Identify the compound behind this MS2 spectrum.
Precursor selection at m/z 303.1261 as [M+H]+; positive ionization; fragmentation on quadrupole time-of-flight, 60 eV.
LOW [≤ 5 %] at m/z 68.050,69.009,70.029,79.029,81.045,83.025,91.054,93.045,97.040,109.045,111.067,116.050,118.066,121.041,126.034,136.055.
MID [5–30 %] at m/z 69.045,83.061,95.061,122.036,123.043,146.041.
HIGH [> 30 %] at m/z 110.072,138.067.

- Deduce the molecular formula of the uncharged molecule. C15H15FN4O2
- Give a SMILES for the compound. Cc1cc(NC(=O)C(=O)N2CCc3cccc(F)c32)nn1C
